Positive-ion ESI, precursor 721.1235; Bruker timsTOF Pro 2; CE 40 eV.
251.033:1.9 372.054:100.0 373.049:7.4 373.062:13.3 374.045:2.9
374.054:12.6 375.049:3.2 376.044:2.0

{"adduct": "[2M+Na]+", "formula": "C14H15N5O2S2"}
